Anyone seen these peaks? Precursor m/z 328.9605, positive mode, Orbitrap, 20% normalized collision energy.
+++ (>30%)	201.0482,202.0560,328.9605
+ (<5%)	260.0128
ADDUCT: [M+H]+
FORMULA: C11H9IN2S
FRAGMENTS: 202.0560 C11H10N2S+, 201.0482 C11H9N2S+
SMILES: c1cnc(Sc2ccc(C)cn2)c(I)c1
